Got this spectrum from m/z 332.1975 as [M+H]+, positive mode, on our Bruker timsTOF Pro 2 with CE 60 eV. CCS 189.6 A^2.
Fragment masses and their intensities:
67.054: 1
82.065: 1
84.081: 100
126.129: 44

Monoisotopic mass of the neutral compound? 331.1896
Candidate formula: C18H25N3O3
Molecular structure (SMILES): CC1Oc2ccc(NC(=O)C3CCCCN3C(C)C)cc2NC1=O
